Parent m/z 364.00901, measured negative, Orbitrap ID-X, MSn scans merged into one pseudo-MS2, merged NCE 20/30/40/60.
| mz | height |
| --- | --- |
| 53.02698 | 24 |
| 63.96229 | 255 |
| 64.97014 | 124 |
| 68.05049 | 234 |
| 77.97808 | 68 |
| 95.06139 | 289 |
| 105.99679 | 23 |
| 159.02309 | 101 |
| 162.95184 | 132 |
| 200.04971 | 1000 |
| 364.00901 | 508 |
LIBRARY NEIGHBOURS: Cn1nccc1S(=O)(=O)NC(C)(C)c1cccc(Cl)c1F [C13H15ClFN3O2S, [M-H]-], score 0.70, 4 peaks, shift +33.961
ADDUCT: [M-H]-
NEUTRAL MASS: 365.0168
CANDIDATE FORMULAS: C13H14Cl2FN3O2S (-1.4 ppm), C22H7NO3S (+4.4 ppm), C9H14F2NO8PS (+4.7 ppm); 74 CHNOPSFCl formulas within 5 ppm
FORMULA: C13H14Cl2FN3O2S
FRAGMENTS: 200.04971 C7H10N3O2S-; 95.06139 C5H7N2-; 63.96229 O2S-
SMILES: Cc1cnn(C)c1S(=O)(=O)NC(C)c1cc(F)c(Cl)cc1Cl
